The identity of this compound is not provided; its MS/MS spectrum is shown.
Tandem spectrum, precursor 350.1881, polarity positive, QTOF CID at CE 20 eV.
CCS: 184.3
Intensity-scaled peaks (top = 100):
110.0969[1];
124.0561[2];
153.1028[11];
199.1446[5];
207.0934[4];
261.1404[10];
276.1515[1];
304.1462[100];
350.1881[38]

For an [M+H]+ ion, the uncharged species has mass 350.1881 - 1.0073 = 349.1808 Da.
Formula: C18H24FN3O3, +1.9 ppm, RDBE 8 (one of 39 candidates at 10 ppm).
Here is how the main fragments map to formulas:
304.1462 C16H19FN3O2+, loss of ethanol (C2H6O)
261.1404 C15H18FN2O+, loss of C3H7NO2
207.0934 C11H12FN2O+, loss of C7H13NO2
199.1446 C10H19N2O2+, loss of C8H6FNO
153.1028 C8H13N2O+, loss of C10H12FNO2
Rough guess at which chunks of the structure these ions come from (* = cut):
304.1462 *C(=O)NC1CCN(C2CCN(c3ccccc3F)C2=O)CC1
261.1404 *C1CCN(C2CCN(c3ccccc3F)C2=O)CC1
199.1446 *CC(*)N1CCC(NC(=O)OCC)CC1
The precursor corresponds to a C18H24FN3O3 species with structure CCOC(=O)NC1CCN(C2CCN(c3ccccc3F)C2=O)CC1.
